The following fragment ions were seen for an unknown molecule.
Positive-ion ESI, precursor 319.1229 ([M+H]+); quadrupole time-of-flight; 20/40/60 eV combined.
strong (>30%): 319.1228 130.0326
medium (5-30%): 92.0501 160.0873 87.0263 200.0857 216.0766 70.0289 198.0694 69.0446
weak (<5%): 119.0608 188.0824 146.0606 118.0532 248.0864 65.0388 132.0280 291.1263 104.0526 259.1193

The [M+H]+ assignment implies a neutral mass of 319.1229 - 1.0073 = 318.1156 Da.
Formula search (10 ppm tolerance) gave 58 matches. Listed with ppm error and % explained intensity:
C15H18N4O2S +1.8 ppm, 98%
C13H23N2O3PS -3.4 ppm, 98%
C14H23ClN2O2S -3.9 ppm, 96%
Candidate C15H18N4O2S preferred (+1.8 ppm, RDBE 9); candidates such as C13H23N2O3PS achieve the same coverage only with more heteroatom kinds.
Interpretation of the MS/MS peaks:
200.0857 C8H14N3OS+, loss of C7H5NO
160.0873 C9H10N3+, loss of C6H9NO2S
130.0326 C5H8NOS+, loss of C10H11N3O
92.0501 C6H6N+, loss of C9H13N3O2S
87.0263 C4H7S+, loss of C11H12N4O2
The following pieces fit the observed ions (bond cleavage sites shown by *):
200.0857 *N=C(NC(*)C)C(=O)N1CCSCC1
130.0326 *C(=O)N1CCSCC1
92.0501 *N(*)c1ccccc1
87.0263 *CCSCC*
The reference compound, CC1NC(C(=O)N2CCSCC2)=NN(c2ccccc2)C1=O, has the formula C15H18N4O2S.
